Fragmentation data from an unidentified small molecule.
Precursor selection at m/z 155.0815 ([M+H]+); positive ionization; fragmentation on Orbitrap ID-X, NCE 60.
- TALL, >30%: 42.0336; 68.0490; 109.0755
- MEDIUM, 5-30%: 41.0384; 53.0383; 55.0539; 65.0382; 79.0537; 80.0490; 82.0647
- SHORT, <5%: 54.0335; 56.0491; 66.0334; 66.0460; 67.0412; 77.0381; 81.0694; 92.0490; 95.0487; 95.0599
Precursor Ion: C7H11N2O2+
Fragments: 109.0755 C6H9N2+; 80.0490 C5H6N+
Neutral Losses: CH2O2 (formic acid (or H2O + CO)) to 109.0755
Formula: C7H10N2O2
Smiles: Cc1cc(C)nn1CC(=O)O
